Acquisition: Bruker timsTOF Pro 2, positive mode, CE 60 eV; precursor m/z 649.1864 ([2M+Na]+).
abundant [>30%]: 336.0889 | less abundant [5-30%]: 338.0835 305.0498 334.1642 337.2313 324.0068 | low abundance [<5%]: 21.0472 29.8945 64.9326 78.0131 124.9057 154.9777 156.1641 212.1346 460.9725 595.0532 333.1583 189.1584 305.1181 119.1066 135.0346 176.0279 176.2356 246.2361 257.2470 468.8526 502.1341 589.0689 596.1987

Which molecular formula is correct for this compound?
C14H17ClFN3O2
Annotation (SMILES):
CNC(=O)NCCC(=O)NC1CC1c1ccc(Cl)c(F)c1
